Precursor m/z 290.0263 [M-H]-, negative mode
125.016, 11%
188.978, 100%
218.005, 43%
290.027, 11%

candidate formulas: C10H6FN7OS (-1.0 ppm), C11H14ClNO4S (+1.3 ppm), C15H3F2N5 (-7.1 ppm), C10H9N7S2 (-8.6 ppm), C7H18NO5PS2 (-9.7 ppm); 55 CHNOPSFCl formulas within 10 ppm
formula: C11H14ClNO4S
fragments: 218.005 C8H9ClNO2S-; 188.978 C7H6ClO2S-; 125.016 C7H6Cl-
smiles: Cc1ccc(Cl)cc1S(=O)(=O)N(C)C(C)C(=O)O
instrument: Bruker timsTOF Pro 2
collision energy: 20 eV
ccs: 160.9
